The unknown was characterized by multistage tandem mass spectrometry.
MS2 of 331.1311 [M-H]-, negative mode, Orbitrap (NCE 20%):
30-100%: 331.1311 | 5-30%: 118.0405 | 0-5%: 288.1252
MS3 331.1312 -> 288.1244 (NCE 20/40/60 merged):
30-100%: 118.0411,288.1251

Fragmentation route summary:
C18H15N6O- -(CHNO)-> C17H14N5-
Formula	C18H16N6O
Smiles	Cc1cc(C)n(-c2ccc(NC(=O)c3[nH]nc4ncccc34)cc2)n1
